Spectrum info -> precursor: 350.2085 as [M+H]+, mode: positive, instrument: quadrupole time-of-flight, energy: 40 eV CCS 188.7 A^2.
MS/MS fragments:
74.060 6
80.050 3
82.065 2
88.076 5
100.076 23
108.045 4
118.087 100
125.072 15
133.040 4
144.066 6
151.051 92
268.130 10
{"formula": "C18H27N3O4", "smiles": "O=C(NCc1ccnc(OC2CCCCC2)c1)N1CCOC(CO)C1"}
